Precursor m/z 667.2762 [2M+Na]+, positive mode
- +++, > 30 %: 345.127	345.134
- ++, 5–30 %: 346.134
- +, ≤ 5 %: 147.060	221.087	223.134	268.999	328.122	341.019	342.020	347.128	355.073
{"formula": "C18H18N4O2", "smiles": "O=C(Nc1cnn(-c2ccccc2)c1)NC(CO)c1ccccc1", "instrument": "Bruker timsTOF Pro 2", "collision_energy": "40 eV", "ccs": "263.0"}
